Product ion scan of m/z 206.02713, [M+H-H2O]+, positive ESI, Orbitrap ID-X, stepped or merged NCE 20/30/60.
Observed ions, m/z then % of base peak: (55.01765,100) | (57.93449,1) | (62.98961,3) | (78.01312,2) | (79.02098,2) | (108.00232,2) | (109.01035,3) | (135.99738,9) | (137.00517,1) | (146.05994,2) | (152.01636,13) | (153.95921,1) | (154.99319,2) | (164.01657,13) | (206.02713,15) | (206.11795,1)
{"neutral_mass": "223.0303", "precursor_ion": "C10H8NO2S+", "fragments": "164.01657 C8H6NOS+; 152.01636 C7H6NOS+; 55.01765 C3H3O+", "formula": "C10H9NO3S", "rdbe": "7", "groups": "carboxylic acid, benzene ring", "smiles": "O=C(O)CCn1sc2ccccc2c1=O"}
